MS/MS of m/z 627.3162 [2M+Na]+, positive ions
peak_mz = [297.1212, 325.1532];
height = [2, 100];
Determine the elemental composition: C17H22N2O3. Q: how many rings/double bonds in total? 8. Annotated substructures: amide; methoxy; benzene ring; pyrrolidine. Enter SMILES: COC1CC(C(N)=O)N(C(=O)c2ccc(C3CCC3)cc2)C1. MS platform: Bruker timsTOF Pro 2. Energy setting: 40 eV. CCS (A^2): 263.6.
